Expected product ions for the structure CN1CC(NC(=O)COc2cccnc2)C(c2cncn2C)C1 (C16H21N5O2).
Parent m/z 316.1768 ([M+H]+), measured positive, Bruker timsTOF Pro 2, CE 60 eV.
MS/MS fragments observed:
[80.050,15] "C5H6N+"
[82.066,13] "C5H8N+"
[83.061,24] "C4H7N2+"
[94.066,22] "C6H8N+"
[95.061,32] "C5H7N2+"
[96.045,14] "C5H6NO+"
[96.068,18] "C5H8N2+"
[107.061,27] "C6H7N2+"
[109.077,100] "C6H9N2+"
[121.077,44] "C7H9N2+"
[123.092,8] "C7H11N2+"
[133.077,10] "C8H9N2+"
[134.072,7] "C7H8N3+"
[136.088,34] "C7H10N3+"
[147.080,7]
[148.087,13] "C8H10N3+"
[162.104,39] "C9H12N3+"
[164.083,9] "C8H10N3O+"
Collision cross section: 174.6
